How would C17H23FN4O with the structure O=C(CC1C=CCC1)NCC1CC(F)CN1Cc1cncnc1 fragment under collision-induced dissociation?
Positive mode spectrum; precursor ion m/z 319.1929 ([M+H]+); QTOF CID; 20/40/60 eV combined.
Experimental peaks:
66.0339 (4) | 67.0543 (14) | 80.0494 (17) | 93.0450 (29) | 95.0607 (16) |
117.0827 (13) | 174.1033 (4) | 194.1093 (65) | 205.1339 (4) | 211.1358 (11) |
225.1402 (27) | 319.1934 (100)
CCS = 175.7
